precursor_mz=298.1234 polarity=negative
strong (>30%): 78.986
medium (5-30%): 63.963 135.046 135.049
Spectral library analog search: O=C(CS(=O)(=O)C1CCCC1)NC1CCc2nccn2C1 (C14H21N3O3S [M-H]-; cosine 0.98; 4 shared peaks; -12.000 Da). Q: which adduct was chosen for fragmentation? [M-H]-. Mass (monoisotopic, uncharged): 299.1304. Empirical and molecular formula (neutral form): C13H21N3O3S. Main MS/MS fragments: 135.049 C5H11O2S-; 78.986 CH3O2S-; 63.963 O2S-. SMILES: C1(NC(=O)CS(=O)(=O)CC(C)C)CCc2nccn2C1. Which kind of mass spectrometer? Bruker timsTOF Pro 2. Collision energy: 40 eV. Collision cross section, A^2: 171.2.
